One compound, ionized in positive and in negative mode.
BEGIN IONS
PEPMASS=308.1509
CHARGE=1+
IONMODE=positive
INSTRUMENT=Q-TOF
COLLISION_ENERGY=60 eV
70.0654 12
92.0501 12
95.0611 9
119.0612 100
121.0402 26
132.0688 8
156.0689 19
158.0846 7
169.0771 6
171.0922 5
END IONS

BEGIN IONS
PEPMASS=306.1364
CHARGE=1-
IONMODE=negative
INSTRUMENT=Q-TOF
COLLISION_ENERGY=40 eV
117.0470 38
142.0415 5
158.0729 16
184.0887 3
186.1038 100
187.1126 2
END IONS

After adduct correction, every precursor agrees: 307.1436 from 308.1509 as [M+H]+; 307.1437 from 306.1364 as [M-H]-.
1. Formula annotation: C17H17N5O
2. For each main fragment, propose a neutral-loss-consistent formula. from the [M-H]- precursor, 186.1038 C11H12N3-, 184.0887 C11H10N3-, 158.0729 C9H8N3-, 142.0415 C8H4N3-, 117.0470 C7H5N2-
3. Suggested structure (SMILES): O=C(Nc1ccncc1)N1CCCC1c1nc2ccccc2[nH]1
